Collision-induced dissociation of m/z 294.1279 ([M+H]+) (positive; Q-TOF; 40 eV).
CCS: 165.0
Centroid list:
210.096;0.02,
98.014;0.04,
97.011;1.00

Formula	C14H19N3O2S
Name	[(3-methyl-1,2,4-oxadiazol-5-yl)(oxan-4-yl)methyl][(thiophen-3-yl)methyl]amine
Smiles	Cc1noc(C(NCc2ccsc2)C2CCOCC2)n1
